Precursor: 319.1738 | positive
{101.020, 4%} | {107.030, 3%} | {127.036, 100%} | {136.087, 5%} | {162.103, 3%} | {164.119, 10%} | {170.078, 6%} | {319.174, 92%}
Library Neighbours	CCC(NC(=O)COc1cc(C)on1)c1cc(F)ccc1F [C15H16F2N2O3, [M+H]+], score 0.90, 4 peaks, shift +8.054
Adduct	[M+H]+
Formula	C17H20F2N4
Precursor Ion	C17H21F2N4+
Fragments	170.078 C9H10F2N+, 164.119 C9H14N3+, 162.103 C9H12N3+, 136.087 C7H10N3+, 127.036 C7H5F2+
Smiles	Fc1ccc(CN2CCCC(c3nncn3C3CC3)C2)cc1F
Instrument	Bruker timsTOF Pro 2
Collision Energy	20/40/60 eV combined
Ccs	172.9
